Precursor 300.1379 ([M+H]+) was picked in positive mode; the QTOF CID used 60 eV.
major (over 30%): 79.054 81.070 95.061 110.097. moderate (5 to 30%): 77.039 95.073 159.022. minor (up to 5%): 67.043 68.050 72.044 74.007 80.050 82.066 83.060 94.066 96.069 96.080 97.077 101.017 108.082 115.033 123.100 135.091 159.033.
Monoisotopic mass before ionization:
299.1304
Elemental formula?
C13H21N3O3S
Peak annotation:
110.097 C7H12N+; 95.061 C5H7N2+; 81.070 C6H9+; 79.054 C6H7+; 77.039 C6H5+
Precursor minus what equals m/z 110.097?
C6H10N2O3S
Assigned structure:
Cc1nc(S(=O)(=O)N2CCOC3(CCCC3)C2)cn1C
Name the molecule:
9-[(1,2-dimethyl-1H-imidazol-4-yl)sulfonyl]-6-oxa-9-azaspiro[4.5]decane
